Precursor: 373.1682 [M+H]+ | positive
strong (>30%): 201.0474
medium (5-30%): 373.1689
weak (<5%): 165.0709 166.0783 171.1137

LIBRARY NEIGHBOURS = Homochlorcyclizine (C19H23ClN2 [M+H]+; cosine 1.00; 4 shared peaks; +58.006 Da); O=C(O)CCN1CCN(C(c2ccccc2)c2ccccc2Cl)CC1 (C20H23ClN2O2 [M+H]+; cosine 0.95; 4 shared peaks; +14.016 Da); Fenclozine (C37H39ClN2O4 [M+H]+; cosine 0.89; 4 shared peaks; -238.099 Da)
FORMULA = C21H25ClN2O2
PRECURSOR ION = C21H26ClN2O2+
FRAGMENTS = 201.0474 C13H10Cl+
GROUPS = carboxylic acid; tertiary amine; benzene ring; piperazine; aryl chloride
SMILES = O=C(O)CCCN1CCN(C(c2ccccc2)c2ccccc2Cl)CC1
INSTRUMENT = Bruker timsTOF Pro 2
COLLISION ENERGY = 20 eV
CCS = 193.5
